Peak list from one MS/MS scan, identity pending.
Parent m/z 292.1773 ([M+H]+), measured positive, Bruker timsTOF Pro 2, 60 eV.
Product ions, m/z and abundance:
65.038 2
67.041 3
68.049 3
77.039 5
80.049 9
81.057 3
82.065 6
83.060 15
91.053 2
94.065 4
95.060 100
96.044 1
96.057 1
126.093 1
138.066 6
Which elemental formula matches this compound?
C14H21N5O2
Translate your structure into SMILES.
CCc1noc(CC)c1CNC(=O)NCc1cnn(C)c1
